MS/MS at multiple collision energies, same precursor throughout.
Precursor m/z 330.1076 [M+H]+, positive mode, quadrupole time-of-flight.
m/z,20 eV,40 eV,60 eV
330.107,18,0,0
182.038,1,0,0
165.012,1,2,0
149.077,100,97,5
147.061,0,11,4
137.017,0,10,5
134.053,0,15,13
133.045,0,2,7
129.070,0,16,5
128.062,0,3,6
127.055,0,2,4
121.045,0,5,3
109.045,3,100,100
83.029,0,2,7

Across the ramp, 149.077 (C10H10F+) is the base peak at the low end and 109.045 (C7H6F+) at the high end.
{"fragments": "149.077 C10H10F+, 147.061 C10H8F+, 137.017 C6H5N2S+, 134.053 C9H7F+, 129.070 C10H9+, 109.045 C7H6F+", "formula": "C17H16FN3OS", "smiles": "O=C(Cc1cn2ccsc2n1)NC(c1ccc(F)cc1)C1CC1"}
